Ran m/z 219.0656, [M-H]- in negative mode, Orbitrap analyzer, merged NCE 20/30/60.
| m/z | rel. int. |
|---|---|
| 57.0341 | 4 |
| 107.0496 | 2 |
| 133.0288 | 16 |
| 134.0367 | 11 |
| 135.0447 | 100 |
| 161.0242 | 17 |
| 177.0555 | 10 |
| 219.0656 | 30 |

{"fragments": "135.0447 C8H7O2-, 134.0367 C8H6O2-, 133.0288 C8H5O2-", "formula": "C12H12O4", "smiles": "O=C(C)C=C(O)C=Cc1ccc(O)c(O)c1", "name": "hispolon", "reported_from": "Inonotus hispidus, Phellinus merrillii, Phellinus linteus, Phellinus igniarius"}
